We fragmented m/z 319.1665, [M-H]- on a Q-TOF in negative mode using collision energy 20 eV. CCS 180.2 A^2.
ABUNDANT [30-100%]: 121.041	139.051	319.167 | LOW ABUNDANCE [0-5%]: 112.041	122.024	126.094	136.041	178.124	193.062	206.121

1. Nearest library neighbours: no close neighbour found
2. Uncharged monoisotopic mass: 320.1736
3. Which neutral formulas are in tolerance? C17H24N2O4 (+0.5 ppm), C17H30ClFS (-0.9 ppm), C12H24F4N2O3 (+4.6 ppm), C17H27ClF2O (+6.0 ppm), C17H25ClN4 (-9.4 ppm); 26 CHNOPSFCl formulas within 10 ppm
4. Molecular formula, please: C17H24N2O4
5. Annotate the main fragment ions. 178.124 C11H16NO-, 139.051 C6H7N2O2-, 126.094 C7H12NO-, 122.024 C6H4NO2-, 121.041 C6H5N2O-
6. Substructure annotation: amide; alcohol; furan
7. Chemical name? 5-{[(3-cyclohexyl-3-hydroxycyclobutyl)formamido]methyl}furan-2-carboxamide
8. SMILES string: c1(C(N)=O)ccc(CNC(=O)C2CC(O)(C3CCCCC3)C2)o1
